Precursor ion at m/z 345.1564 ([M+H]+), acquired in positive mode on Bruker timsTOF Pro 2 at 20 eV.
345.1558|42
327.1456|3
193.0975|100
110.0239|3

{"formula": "C17H20N4O4", "precursor_ion": "C17H21N4O4+", "fragments": "327.1456 C17H19N4O3+, 193.0975 C10H13N2O2+", "smiles": "C(C)(C)(C)c1nc(C)c(C(=O)NCc2cccc([N+](=O)[O-])c2)c(=O)[nH]1"}
